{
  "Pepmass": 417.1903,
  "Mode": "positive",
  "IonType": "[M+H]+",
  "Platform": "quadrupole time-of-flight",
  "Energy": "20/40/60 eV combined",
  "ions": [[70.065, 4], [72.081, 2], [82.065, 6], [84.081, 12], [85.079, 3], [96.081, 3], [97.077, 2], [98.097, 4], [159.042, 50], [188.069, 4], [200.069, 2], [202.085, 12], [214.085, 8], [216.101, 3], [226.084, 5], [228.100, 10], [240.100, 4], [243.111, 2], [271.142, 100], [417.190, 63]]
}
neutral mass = 416.1824
precursor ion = C22H24F3N4O+
fragments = 271.142 C14H18F3N2+, 228.100 C12H13F3N+, 226.084 C12H11F3N+, 214.085 C11H11F3N+, 202.085 C10H11F3N+, 159.042 C8H6F3+, 84.081 C5H10N+, 82.065 C5H8N+
formula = C22H23F3N4O
rdbe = 12
groups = tertiary amine, benzene ring, trifluoromethyl
smiles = FC(F)(F)c1ccc(CN2CCCN(Cc3nc(-c4ccccc4)no3)CC2)cc1
